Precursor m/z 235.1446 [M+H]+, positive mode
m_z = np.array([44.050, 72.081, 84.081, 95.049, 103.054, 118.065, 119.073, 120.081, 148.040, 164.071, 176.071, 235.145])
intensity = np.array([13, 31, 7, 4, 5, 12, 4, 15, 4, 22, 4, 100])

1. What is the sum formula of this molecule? C13H18N2O2
2. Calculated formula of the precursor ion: C13H19N2O2+
3. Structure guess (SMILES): CCN1CCN(c2ccc(C(=O)O)cc2)CC1
4. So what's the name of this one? 4-(4-ETHYLPIPERAZIN-1-YL)BENZOIC ACID
5. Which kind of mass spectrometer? Orbitrap ID-X
6. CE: merged NCE 20/45/60
